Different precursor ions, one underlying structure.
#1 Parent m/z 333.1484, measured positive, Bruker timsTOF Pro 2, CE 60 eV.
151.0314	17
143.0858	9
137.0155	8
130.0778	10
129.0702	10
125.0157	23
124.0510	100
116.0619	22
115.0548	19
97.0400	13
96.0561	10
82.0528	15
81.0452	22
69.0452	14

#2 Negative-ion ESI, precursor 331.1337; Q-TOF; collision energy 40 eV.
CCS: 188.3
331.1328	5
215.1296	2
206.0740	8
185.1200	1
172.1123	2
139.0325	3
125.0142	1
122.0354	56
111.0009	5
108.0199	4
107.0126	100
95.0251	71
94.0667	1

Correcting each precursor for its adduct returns 332.1411 from 333.1484 as [M+H]+; 332.1410 from 331.1337 as [M-H]-.
Elemental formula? C17H21ClN4O. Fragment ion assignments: from the [M-H]- precursor, 206.0740 C12H13ClN-, 139.0325 C8H8Cl-, 122.0354 C5H4N3O-, 111.0009 C6H4Cl-, 95.0251 C4H3N2O-. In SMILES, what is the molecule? c1(Cl)ccc(C2(C)CCN(C(=O)Nc3cnn(C)c3)CC2)cc1. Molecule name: 4-(4-chlorophenyl)-4-methyl-N-(1-methyl-1H-pyrazol-4-yl)piperidine-1-carboxamide.
